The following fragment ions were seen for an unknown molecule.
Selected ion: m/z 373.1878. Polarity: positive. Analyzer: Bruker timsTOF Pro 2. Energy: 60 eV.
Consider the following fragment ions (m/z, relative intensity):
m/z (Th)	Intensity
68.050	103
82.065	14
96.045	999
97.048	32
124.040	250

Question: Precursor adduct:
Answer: [M+H]+
Question: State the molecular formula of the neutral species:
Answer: C19H24N4O4
Question: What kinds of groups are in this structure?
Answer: amide, piperidine, pyrrolidine
Question: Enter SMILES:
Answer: C(=O)(c1oc(C)nc1C)N1CCCC2CN(C(=O)c3oc(C)nc3C)CC21
